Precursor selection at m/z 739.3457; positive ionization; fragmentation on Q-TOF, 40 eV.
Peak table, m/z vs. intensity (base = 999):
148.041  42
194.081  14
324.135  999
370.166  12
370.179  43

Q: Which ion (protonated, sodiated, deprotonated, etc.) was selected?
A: [2M+H]+
Q: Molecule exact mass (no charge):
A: 369.1689
Q: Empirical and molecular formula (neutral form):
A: C20H23N3O4
Q: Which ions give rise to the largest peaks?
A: 324.135 C18H18N3O3+; 148.041 C8H6NO2+
Q: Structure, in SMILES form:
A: Cc1c(C(=O)Nc2ccc(N3CCCC3=O)cc2)[nH]c(C)c1C(=O)OCC
